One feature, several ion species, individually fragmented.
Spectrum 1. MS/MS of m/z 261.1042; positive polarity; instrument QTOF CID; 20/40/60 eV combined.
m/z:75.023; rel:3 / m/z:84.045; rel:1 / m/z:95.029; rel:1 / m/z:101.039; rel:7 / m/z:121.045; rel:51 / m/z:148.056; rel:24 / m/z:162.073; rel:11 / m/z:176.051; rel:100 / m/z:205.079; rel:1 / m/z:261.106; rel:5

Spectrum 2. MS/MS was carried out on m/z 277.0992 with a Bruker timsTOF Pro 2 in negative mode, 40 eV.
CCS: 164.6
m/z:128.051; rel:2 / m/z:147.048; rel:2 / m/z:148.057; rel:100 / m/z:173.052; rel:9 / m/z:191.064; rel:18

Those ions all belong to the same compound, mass 278.1075 from 261.1042 as [M+H-H2O]+, 278.1065 from 277.0992 as [M-H]-.
formula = C14H15FN2O3
fragments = from the [M-H]- precursor, 191.064 C10H8FN2O-, 173.052 C10H6FN2-, 148.057 C9H7FN-
smiles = Cc1cc(F)cc2[nH]c(C(=O)NCC(C)C(=O)O)cc12
